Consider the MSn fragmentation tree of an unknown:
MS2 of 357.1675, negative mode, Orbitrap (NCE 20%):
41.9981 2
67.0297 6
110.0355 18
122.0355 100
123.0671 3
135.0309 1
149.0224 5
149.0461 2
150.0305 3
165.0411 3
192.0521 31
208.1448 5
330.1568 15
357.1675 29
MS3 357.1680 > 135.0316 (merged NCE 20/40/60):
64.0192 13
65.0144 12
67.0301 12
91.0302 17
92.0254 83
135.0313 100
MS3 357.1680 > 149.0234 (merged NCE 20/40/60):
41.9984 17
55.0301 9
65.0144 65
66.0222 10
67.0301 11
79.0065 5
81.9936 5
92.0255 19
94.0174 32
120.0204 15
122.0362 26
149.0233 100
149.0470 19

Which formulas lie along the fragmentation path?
C17H21N6O3- -(C12H18N2O2)-> C5H3N4O-
Which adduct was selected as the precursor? [M-H]-. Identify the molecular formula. C17H22N6O3. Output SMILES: C1C(NC(=O)Cn2ncn3nccc3c2=O)CC(=O)N1C1CCCCC1.
